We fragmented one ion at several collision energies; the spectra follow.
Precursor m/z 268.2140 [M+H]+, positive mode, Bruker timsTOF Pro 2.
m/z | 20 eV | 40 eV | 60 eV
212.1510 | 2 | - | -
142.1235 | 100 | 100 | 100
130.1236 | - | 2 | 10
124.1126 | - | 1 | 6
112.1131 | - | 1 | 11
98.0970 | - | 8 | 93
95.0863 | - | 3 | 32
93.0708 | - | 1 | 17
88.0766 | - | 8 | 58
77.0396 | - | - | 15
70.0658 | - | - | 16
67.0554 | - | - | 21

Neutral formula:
C13H25N5O
Enter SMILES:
CC(C)(C)n1nnnc1CN1CCCCCC1CO
